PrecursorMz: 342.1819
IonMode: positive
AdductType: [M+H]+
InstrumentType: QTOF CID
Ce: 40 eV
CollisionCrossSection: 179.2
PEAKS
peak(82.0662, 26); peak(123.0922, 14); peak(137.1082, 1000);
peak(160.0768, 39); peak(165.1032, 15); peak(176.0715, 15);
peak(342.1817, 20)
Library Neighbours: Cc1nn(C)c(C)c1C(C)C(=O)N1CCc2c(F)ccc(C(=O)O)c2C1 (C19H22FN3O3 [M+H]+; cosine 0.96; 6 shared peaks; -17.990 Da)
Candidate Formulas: C19H23N3O3 (+2.0 ppm), C14H24ClN7O (+4.5 ppm), C13H25F2N3O5 (-4.7 ppm), C17H22F3N3O (+9.2 ppm); 42 CHNOPSFCl formulas within 10 ppm
Formula: C19H23N3O3
Groups: carboxylic acid; amide; benzene ring; pyrazole
Smiles: Cc1nn(C)c(C)c1C(C)C(=O)N1CCc2cccc(C(=O)O)c2C1
